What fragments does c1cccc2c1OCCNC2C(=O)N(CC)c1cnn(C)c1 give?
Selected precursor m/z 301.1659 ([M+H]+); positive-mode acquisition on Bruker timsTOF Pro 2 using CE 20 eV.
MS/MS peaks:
SMALL PEAKS [<5%]: [164.0830 [C8H10N3O+] / 230.1285 [C13H16N3O+]]
MID-SIZE PEAKS [5-30%]: [301.1665 [C16H21N4O2+] / 258.1236 [C14H16N3O2+] / 154.0984 [C7H12N3O+] / 273.1714 [C15H21N4O+]]
BIG PEAKS [>30%]: [148.0767 [C9H10NO+]]
